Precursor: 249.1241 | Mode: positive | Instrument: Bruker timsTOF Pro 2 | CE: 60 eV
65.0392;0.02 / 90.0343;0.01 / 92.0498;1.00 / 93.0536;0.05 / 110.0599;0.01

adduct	[M+H]+
formula	C13H16N2O3
fragments	92.0498 C6H6N+
smiles	Cc1cccc(C(=O)N2CCC(C)(C(=O)O)C2)n1
